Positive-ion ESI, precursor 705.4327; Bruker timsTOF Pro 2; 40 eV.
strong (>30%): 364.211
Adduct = [2M+Na]+
Formula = C19H27N5O
Precursor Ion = C38H54N10NaO2+
Rdbe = 9
